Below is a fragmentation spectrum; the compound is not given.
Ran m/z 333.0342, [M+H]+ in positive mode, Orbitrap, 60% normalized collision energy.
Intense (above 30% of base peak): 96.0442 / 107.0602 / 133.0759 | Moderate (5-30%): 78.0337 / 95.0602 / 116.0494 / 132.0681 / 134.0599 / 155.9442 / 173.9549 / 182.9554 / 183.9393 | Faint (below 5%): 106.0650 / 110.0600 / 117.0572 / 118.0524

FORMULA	C14H13BrN4O
SMILES	O=C(NC1CN(c2ccccn2)C1)c1cncc(Br)c1
